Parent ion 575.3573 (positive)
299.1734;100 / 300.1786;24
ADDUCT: [2M+Na]+
NEUTRAL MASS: 276.1838
FORMULA: C16H24N2O2
FRAGMENTS: 299.1734 C16H24N2NaO2+
INSTRUMENT: Bruker timsTOF Pro 2
COLLISION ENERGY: 20 eV
CCS: 237.9
